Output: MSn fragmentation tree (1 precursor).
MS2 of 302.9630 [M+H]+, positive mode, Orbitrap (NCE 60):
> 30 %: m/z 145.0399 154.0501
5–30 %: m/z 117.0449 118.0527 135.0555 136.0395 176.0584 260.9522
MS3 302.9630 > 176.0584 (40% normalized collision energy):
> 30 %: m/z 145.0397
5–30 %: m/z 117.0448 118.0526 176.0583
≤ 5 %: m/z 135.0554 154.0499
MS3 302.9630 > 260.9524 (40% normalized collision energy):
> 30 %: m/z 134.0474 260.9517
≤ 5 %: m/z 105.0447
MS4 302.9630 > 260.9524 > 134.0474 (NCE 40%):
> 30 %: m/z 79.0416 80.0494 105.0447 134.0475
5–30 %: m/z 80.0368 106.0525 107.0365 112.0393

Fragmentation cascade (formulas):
C9H8IN2O2+ -(I)-> C9H8N2O2+
C9H8IN2O2+ -(C2H2O)-> C7H6IN2O+ -(I)-> C7H6N2O+
{"formula": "C9H7IN2O2", "smiles": "COC(=O)c1ccc2ncc(I)n2c1"}
